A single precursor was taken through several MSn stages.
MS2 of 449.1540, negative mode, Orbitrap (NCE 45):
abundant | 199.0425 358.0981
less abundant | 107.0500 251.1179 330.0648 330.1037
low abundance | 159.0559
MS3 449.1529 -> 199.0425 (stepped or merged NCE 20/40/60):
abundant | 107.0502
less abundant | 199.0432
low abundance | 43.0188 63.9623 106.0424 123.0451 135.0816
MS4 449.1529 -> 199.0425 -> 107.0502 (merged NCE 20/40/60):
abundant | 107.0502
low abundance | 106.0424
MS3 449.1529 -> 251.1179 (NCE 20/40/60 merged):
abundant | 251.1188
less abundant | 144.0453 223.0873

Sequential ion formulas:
C25H25N2O4S- -(C16H14N2O)-> C9H11O3S- -(C2H4O2S)-> C7H7O-
C25H25N2O4S- -(C9H10O3S)-> C16H15N2O-
Q: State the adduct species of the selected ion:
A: [M-H]-
Q: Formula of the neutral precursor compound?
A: C25H26N2O4S
Q: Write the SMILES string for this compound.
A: c1cccc(CN2C(=O)CCc3cc(NS(=O)(=O)c4cc(C)ccc4OCC)ccc32)c1
